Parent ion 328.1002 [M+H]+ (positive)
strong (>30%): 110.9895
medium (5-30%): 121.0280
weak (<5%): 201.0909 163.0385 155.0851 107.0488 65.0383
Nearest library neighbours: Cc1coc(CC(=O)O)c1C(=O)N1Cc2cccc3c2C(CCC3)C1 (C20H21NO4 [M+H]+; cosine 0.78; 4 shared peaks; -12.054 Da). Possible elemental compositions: C18H17NO3S (0.0 ppm), C12H20Cl2FN3O2 (+3.9 ppm), C13H17F4NO2S (+4.0 ppm); 32 CHNOPSFCl formulas within 5 ppm. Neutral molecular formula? C18H17NO3S. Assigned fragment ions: 121.0280 C7H5O2+; 110.9895 C5H3OS+. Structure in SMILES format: s1cccc1C(=O)N1CCC2(CC1)CC(=O)c1ccccc1O2. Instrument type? Orbitrap ID-X. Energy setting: 60% (normalized).
